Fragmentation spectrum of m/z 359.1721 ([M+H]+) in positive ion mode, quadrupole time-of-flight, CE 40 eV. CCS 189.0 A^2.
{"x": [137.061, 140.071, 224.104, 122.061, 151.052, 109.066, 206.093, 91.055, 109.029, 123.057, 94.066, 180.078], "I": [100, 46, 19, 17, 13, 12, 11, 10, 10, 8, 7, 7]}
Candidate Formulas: C18H22N4O4 (+2.0 ppm), C16H24F2N4OS (+2.6 ppm), C14H28ClFN2O5 (-6.3 ppm); 63 CHNOPSFCl formulas within 10 ppm
Formula: C18H22N4O4
Fragments: 151.052 C7H7N2O2+; 137.061 C8H9O2+; 122.061 C7H8NO+
Groups: amide, lactam, furan
Smiles: Cc1noc(C2CC(=O)N(C3CN(C(=O)c4occc4C(C)C)C3)C2)n1
